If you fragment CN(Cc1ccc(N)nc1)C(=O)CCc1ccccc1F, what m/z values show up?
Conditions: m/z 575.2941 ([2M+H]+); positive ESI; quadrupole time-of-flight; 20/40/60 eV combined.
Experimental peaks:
107.0605,0.16[C6H7N2+] 164.0870,0.02[C10H11FN+] 288.1509,1.00[C16H19FN3O+]
